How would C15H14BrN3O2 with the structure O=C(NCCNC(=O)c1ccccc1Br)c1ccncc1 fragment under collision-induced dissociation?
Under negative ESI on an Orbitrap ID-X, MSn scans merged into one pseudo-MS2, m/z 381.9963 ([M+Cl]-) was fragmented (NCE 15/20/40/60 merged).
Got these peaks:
strong [above 30% of base peak] | 346.0191 [C15H13BrN3O2-] 381.9956 41.9984 [CNO-] 78.9188 [Br-]
medium [5-30%] | 190.0621 [C9H8N3O2-]
weak [below 5%] | 269.9883 121.0409 [C6H5N2O-]
